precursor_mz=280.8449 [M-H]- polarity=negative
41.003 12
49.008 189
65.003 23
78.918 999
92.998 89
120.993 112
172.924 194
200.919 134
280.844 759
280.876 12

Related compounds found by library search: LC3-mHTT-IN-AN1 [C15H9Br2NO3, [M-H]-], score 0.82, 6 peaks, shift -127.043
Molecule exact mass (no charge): 281.8527
Elemental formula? C6H4Br2O3
Interpreted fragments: 200.919 C6H2BrO3-; 172.924 C5H2BrO2-; 120.993 C6HO3-; 92.998 C5HO2-; 78.918 Br-
Any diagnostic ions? 78.918 = bromide
Ontology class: Benzenoids / Phenols
Putative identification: 2,4-dibromobenzene-1,3,5-triol
Structure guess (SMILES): Oc1cc(O)c(Br)c(O)c1Br
Which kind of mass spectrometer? Orbitrap ID-X, MSn scans merged into one pseudo-MS2
CE: stepped or merged NCE 20/40/45/60
